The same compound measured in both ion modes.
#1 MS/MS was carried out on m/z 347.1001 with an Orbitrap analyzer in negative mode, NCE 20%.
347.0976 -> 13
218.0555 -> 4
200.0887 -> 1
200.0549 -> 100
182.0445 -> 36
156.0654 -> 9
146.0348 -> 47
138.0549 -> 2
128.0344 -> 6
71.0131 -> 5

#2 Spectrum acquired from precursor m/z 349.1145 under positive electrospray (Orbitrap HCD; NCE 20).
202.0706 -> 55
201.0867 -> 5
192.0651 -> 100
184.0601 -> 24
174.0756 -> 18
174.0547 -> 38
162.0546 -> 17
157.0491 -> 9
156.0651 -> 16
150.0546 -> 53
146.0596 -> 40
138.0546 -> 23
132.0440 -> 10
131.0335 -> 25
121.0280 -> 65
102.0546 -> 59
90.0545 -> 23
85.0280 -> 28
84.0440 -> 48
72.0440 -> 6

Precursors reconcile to 348.1074 from 347.1001 as [M-H]-; 348.1072 from 349.1145 as [M+H]+.
Determine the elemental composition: C15H16N4O6
Which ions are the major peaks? from the [M+H]+ precursor, 202.0706 C8H12NO5+; 150.0546 C8H8NO2+; 102.0546 C4H8NO2+; 85.0280 C4H5O2+; 84.0440 C4H6NO+
Report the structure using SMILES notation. O=C(O)CCC(NC(=O)CCn1nnc2ccccc2c1=O)C(=O)O
